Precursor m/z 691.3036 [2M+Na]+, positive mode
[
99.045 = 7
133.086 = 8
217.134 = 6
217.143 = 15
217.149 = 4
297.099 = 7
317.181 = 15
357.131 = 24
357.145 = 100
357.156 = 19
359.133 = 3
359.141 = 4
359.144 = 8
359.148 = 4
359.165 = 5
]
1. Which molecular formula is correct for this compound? C15H22N6OS
2. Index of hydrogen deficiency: 8
3. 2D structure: CCN1CCN(C(=O)NCc2cscn2)CC1c1nccn1C
4. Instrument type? Bruker timsTOF Pro 2
5. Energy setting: 40 eV
